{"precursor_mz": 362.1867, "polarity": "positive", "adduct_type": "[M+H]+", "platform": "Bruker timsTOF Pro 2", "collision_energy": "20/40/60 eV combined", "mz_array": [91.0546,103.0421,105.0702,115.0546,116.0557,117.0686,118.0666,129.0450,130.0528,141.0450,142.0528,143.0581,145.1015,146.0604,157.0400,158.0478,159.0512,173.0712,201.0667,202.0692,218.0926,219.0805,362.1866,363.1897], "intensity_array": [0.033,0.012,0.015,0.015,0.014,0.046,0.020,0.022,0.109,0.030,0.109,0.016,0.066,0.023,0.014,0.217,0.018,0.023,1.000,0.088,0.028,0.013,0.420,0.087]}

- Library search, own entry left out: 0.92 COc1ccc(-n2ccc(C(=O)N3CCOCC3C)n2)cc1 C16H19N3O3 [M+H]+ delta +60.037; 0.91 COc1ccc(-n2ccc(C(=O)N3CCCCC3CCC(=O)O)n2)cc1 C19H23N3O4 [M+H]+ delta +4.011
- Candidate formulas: C22H23N3O2 (+1.1 ppm), C11H25F2N5O6 (+5.9 ppm), C19H27N3O2S (-8.2 ppm); 57 CHNOPSFCl formulas within 10 ppm
- Empirical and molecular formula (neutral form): C22H23N3O2
- MS2 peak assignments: 201.0667 C11H9N2O2+; 158.0478 C9H6N2O+; 145.1015 C11H13+; 142.0528 C9H6N2+; 141.0450 C9H5N2+; 130.0528 C8H6N2+; 117.0686 C9H9+; 91.0546 C7H7+
- Structure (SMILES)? COc1ccc(-n2ccc(C(=O)NCC3(C)Cc4ccccc4C3)n2)cc1
